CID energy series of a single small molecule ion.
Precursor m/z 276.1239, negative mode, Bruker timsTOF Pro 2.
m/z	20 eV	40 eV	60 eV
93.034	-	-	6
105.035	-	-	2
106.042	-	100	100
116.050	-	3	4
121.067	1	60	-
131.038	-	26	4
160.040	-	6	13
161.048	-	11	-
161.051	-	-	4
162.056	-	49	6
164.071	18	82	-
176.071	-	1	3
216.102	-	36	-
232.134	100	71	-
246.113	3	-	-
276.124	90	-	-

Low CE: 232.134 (C14H18NO2-) most intense. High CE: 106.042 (C7H6O-) most intense.
adduct	[M-H]-
fragments	232.134 C14H18NO2-; 216.102 C13H14NO2-; 164.071 C9H10NO2-; 162.056 C9H8NO2-; 161.048 C9H7NO2-; 160.040 C9H6NO2-; 131.038 C8H5NO-; 121.067 C8H9O-
formula	C15H19NO4
smiles	COc1cc(C(=O)N2CCC(C)(C(=O)O)C2)ccc1C
